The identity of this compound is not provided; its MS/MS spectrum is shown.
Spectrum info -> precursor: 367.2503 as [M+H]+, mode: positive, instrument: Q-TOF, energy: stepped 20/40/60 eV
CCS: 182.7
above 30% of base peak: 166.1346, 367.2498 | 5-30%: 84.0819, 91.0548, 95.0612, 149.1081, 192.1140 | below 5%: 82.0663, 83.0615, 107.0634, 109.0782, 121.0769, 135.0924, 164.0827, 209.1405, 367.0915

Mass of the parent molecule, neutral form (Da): 366.2420. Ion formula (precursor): C22H31N4O+. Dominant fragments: 192.1140 C10H14N3O+, 166.1346 C9H16N3+, 149.1081 C9H13N2+, 91.0548 C7H7+, 84.0819 C5H10N+. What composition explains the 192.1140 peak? C10H14N3O+. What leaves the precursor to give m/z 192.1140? C12H17N. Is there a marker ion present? 91.0548 = benzyl/tropylium; 84.0819 = tetrahydropyridinium (piperidine type). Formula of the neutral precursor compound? C22H30N4O. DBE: 10. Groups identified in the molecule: urea; benzene ring; piperidine; pyrazole. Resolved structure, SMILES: Cn1nccc1C1CCN(C(=O)NC2CCC(Cc3ccccc3)C2)CC1.
